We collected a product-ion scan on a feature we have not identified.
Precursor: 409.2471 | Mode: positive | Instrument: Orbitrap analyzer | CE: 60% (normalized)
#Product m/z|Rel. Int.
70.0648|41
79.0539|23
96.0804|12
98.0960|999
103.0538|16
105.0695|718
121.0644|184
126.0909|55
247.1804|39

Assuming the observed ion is [M+H]+, M is 409.2471 - 1.0073 = 408.2398 Da.
Of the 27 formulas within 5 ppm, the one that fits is C25H32N2O3 (-3.6 ppm, RDBE 11).
With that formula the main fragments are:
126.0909 C7H12NO+, loss of C18H21NO2
121.0644 C8H9O+, loss of C17H24N2O2; methoxybenzyl
105.0695 C8H9+, loss of C17H24N2O3
98.0960 C6H12N+, loss of C19H21NO3
70.0648 C4H8N+, loss of C21H25NO3
Annotated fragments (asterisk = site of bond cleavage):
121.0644 *Cc1ccc(OC)cc1
105.0695 *Cc1ccccc1C
98.0960 *N1CCCC(*)(C)C1
Identified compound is 1-[3-(4-METHOXYPHENYL)PROPANOYL]-3-METHYL-N-[(2-METHYLPHENYL)METHYL]PIPERIDINE-3-CARBOXAMIDE; C25H32N2O3; COc1ccc(CCC(=O)N2CCCC(C)(C(=O)NCc3ccccc3C)C2)cc1
